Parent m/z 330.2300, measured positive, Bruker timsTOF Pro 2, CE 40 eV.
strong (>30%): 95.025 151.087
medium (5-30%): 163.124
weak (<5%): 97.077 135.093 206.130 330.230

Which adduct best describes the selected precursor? [M+H]+
Molecular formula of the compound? C18H27N5O
Write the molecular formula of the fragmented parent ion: C18H28N5O+
Major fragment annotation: 163.124 C10H15N2+; 151.087 C8H11N2O+; 95.025 C4H3N2O+
Number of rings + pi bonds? 8
Report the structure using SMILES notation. CCn1ccnc1C1CCCCN1C(=O)c1cnn(CC(C)C)c1
